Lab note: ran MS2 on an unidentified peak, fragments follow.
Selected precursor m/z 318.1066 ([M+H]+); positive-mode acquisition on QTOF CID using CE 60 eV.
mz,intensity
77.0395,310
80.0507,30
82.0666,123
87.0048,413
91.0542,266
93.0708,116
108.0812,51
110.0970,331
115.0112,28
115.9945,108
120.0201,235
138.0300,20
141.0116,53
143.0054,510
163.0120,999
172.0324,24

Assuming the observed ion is [M+H]+, M is 318.1066 - 1.0073 = 317.0993 Da.
Taking C13H14F3N3O3 from the 52 candidates at 10 ppm (+1.9 ppm error, RDBE 7).
Fragment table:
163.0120 C5H2F3N2O+, loss of C8H13NO2
143.0054 C5HF2N2O+, loss of C8H14FNO2
110.0970 C7H12N+, loss of C6H3F3N2O3
108.0812 C7H10N+, loss of C6H5F3N2O3
91.0542 C7H7+, loss of C6H8F3N3O3
82.0666 C5H8N+, loss of C8H7F3N2O3
Here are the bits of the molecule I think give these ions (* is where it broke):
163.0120 *C(=O)c1[nH]ncc1C(F)(F)F
110.0970 *N1CCC2(*)CCCC12
108.0812 *N1CCC2(*)CCCC12
It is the C13H14F3N3O3 compound drawn as O=C(c1[nH]ncc1C(F)(F)F)N1CCC2(C(=O)O)CCCC12.
